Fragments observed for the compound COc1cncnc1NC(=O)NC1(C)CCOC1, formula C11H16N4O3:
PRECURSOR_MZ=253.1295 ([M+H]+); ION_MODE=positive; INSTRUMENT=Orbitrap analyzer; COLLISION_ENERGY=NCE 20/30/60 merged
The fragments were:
83.0480;11  85.0645;2  111.0430;60  126.0660;100  152.0454;2  169.0719;4  253.1297;8
